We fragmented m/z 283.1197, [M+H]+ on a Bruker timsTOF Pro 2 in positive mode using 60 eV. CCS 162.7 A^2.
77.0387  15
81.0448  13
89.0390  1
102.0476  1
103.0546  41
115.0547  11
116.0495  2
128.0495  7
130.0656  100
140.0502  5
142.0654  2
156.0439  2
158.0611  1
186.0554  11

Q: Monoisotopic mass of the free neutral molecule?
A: 282.1117
Q: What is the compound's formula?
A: C15H14N4O2
Q: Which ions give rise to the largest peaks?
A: 186.0554 C11H8NO2+, 140.0502 C10H6N+, 130.0656 C9H8N+, 128.0495 C9H6N+, 81.0448 C4H5N2+, 77.0387 C6H5+
Q: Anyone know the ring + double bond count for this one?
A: 11
Q: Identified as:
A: 2-hydroxy-N-[(1H-imidazol-2-yl)methyl]-4-methylquinoline-3-carboxamide
Q: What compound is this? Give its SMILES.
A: Cc1c(C(=O)NCc2ncc[nH]2)c(O)nc2ccccc12
